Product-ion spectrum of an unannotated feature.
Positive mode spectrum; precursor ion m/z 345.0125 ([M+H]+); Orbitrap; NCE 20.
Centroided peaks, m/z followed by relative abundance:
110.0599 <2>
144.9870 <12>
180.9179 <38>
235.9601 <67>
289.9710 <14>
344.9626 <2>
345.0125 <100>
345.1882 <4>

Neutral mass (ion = [M+H]+): 345.0125 - 1.0073 = 344.0052 Da.
Mass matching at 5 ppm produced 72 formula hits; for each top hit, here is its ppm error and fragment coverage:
C12H13N2O4PS2 -0.6 ppm, 100%
C13H13ClN2O3S2 -1.1 ppm, 100%
C8H14Cl2N6OS2 +1.4 ppm, 90%
C11H13Cl2F2N2O2P -2.2 ppm, 91%
C13H13ClN2O3S2 or C12H13N2O4PS2? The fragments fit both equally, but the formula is C13H13ClN2O3S2 (-1.1 ppm, RDBE 8).
Fragments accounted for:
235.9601 C7H7ClNO2S2+, loss of C6H7NO
180.9179 C4H2ClO2S2+, loss of C9H12N2O
Fragments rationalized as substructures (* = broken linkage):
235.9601 *C1CN(S(=O)(=O)c2ccc(Cl)s2)C1
180.9179 *S(=O)(=O)c1ccc(Cl)s1
Thus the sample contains 4-({1-[(5-chlorothiophen-2-yl)sulfonyl]azetidin-3-yl}oxy)-2-methylpyridine (C13H13ClN2O3S2), drawn as Cc1cc(OC2CN(S(=O)(=O)c3ccc(Cl)s3)C2)ccn1.
